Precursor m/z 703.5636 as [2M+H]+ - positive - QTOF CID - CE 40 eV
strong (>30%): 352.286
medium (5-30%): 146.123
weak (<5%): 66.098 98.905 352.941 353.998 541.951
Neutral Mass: 351.2773
Formula: C21H37NO3
